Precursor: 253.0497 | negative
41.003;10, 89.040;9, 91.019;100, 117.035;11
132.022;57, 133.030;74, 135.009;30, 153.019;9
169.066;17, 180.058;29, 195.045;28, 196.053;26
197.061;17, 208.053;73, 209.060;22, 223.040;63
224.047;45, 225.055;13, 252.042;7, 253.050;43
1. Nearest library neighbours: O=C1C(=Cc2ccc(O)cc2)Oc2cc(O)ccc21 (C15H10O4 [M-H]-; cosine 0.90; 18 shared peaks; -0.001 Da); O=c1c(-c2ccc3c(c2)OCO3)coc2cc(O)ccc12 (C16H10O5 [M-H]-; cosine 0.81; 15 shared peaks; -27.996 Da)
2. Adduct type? [M-H]-
3. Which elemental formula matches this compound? C15H10O4
4. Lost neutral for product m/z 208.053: CHO2
5. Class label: Isoflav-2-enes
6. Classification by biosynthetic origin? Shikimates and Phenylpropanoids > Isoflavonoids > Isoflavones
7. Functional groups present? phenol, benzene ring
8. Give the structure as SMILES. O=c1c(-c2ccc(O)cc2)coc2cc(O)ccc12
9. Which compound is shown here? daidzein
10. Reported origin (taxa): Glycine max, Trifolium pratense and 61 more
11. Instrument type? Orbitrap ID-X
12. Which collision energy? NCE 60
